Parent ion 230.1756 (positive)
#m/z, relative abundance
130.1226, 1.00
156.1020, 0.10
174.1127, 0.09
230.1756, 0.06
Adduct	[M+H]+
Formula	C12H23NO3
Class	Organoheterocyclic compounds > Piperidines > Piperidinecarboxylic acids and derivatives
Name	Icaridin
Smiles	CCC(C)OC(=O)N1CCCCC1CCO
Instrument	Orbitrap ID-X
Collision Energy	15% (normalized)
